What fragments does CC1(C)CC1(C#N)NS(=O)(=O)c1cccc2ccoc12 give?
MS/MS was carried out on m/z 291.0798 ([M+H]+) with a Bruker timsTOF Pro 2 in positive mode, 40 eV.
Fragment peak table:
<msms>
<peak moz="211.089" I="0.05"/>
<peak moz="167.073" I="0.03"/>
<peak moz="117.034" I="1.00" annotation="C8H5O+"/>
<peak moz="110.083" I="0.20" annotation="C6H10N2+"/>
<peak moz="109.077" I="0.28" annotation="C6H9N2+"/>
<peak moz="105.035" I="0.03"/>
<peak moz="95.061" I="0.13" annotation="C5H7N2+"/>
<peak moz="94.068" I="0.03"/>
<peak moz="94.065" I="0.02" annotation="C6H8N+"/>
<peak moz="93.057" I="0.08" annotation="C6H7N+"/>
<peak moz="92.054" I="0.03"/>
<peak moz="90.047" I="0.03" annotation="C7H6+"/>
<peak moz="89.039" I="0.37" annotation="C7H5+"/>
<peak moz="83.071" I="0.02"/>
<peak moz="78.033" I="0.03" annotation="C5H4N+"/>
</msms>
Collision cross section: 163.6
